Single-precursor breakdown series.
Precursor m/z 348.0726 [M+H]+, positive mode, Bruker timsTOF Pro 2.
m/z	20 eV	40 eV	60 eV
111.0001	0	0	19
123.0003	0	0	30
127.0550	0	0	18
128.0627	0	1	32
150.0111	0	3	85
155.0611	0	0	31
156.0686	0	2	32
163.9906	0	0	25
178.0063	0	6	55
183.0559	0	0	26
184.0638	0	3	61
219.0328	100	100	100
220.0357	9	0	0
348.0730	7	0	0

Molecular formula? C14H13ClF3N3O2. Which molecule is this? 3-(2-chlorophenyl)-1-methyl-N-(1,1,1-trifluoro-3-hydroxypropan-2-yl)-1H-pyrazole-4-carboxamide. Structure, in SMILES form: Cn1cc(C(=O)NC(CO)C(F)(F)F)c(-c2ccccc2Cl)n1.
